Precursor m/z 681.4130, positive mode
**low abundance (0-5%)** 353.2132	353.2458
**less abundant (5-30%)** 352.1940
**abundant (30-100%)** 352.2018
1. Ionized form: [2M+Na]+
2. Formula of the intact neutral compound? C19H27N3O2
3. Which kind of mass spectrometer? Bruker timsTOF Pro 2
4. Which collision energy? 20 eV
5. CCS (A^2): 260.8
